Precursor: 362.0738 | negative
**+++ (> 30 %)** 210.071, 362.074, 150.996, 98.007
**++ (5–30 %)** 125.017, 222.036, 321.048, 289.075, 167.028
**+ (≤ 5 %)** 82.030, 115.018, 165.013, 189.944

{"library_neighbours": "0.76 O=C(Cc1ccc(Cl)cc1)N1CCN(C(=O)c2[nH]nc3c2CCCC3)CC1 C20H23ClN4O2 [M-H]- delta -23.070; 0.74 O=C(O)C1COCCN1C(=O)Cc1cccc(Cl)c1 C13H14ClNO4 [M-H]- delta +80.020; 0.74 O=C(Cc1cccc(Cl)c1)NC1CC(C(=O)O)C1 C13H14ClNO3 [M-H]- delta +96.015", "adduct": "[M-H]-", "neutral_mass": "363.0808", "candidate_formulas": "C17H18ClN3O2S (+0.7 ppm), C14H13N5O7 (-1.2 ppm), C13H11F2N9S (-4.2 ppm), C17H15ClFN3O3 (+6.8 ppm), C12H16Cl2FN7O (+9.2 ppm); 116 CHNOPSFCl formulas within 10 ppm", "formula": "C17H18ClN3O2S", "fragments": "321.048 C15H14ClN2O2S-, 210.071 C9H12N3OS-, 150.996 C8H4ClO-, 125.017 C5H5N2S-, 98.007 C4H4NS-", "smiles": "C1CN(C(=O)Cc2cccc(Cl)c2)CCN1C(=O)c1csnc1C", "instrument": "Bruker timsTOF Pro 2", "collision_energy": "stepped 20/40/60 eV", "ccs": "191.8"}
